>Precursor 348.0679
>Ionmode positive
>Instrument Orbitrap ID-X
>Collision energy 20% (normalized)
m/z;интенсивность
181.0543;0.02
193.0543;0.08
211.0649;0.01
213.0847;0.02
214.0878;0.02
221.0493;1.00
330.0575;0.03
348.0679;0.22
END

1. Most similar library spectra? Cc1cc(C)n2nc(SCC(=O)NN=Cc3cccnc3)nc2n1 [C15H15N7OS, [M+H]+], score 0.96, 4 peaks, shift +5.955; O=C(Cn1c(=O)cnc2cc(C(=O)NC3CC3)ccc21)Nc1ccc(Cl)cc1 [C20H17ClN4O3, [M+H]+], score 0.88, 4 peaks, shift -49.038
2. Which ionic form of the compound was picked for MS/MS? [M+H]+
3. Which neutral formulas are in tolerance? C17H11F2NO5 (+0.3 ppm), C21H6FN5 (-0.3 ppm), C15H14ClN5OS (-0.4 ppm), C11H13N3O10 (+1.5 ppm), C12H20ClF2NO2S2 (+4.1 ppm); 49 CHNOPSFCl formulas within 5 ppm
4. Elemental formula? C15H14ClN5OS
5. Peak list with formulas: 221.0493 C9H9N4OS+, 193.0543 C8H9N4S+
6. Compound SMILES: Cc1cc(C)nc2nc(SCC(=O)Nc3ccc(Cl)cc3)nn12
